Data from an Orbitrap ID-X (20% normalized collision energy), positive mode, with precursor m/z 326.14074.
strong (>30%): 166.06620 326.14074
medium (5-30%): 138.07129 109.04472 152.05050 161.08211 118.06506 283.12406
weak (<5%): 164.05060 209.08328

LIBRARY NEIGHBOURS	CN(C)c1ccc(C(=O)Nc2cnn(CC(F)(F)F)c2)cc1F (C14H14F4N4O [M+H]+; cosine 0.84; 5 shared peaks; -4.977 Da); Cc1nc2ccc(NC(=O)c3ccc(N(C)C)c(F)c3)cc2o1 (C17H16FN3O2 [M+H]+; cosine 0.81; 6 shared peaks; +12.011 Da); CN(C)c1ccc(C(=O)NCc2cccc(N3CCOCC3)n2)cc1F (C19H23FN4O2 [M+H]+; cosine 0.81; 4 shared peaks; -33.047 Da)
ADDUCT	[M+H]+
NEUTRAL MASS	325.1339
FORMULA	C17H16FN5O
SMILES	c1cc(N(C)C(=O)Cn2nnc(-c3ccc(C)cc3)n2)ccc1F
